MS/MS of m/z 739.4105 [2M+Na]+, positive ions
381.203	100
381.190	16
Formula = C18H26N6O2
Instrument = Bruker timsTOF Pro 2
Collision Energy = 20/40/60 eV combined
Ccs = 273.8
